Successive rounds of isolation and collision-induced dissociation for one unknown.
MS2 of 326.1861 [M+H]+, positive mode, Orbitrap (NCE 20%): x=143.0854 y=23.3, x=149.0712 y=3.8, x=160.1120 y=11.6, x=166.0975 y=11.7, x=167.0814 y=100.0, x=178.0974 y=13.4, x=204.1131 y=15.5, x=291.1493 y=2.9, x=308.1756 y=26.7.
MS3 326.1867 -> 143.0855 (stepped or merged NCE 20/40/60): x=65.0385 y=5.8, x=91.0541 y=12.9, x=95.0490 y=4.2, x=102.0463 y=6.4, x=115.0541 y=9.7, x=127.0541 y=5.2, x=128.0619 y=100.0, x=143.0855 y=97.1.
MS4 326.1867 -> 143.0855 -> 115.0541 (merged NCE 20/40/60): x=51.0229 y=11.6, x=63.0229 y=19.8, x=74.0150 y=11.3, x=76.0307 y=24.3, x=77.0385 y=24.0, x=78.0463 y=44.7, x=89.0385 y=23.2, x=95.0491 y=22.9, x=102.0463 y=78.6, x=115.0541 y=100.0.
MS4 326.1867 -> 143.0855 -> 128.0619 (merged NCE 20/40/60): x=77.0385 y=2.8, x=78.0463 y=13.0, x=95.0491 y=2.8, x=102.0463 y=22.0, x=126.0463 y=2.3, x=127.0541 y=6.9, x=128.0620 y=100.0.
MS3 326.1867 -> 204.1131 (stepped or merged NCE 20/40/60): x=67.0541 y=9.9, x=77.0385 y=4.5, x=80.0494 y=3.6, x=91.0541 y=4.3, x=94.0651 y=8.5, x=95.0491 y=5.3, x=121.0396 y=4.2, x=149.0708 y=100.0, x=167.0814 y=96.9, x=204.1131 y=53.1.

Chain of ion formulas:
C19H24N3O2+ -(C8H13N3O2)-> C11H11+ -(C2H4)-> C9H7+
C19H24N3O2+ -(C8H13N3O2)-> C11H11+ -(CH3)-> C10H8+
C19H24N3O2+ -(C8H10O)-> C11H14N3O+
Formula	C19H23N3O2
Smiles	O=C(NCC1(C(O)c2ccccc2)CC1)c1n[nH]c2c1CCCC2
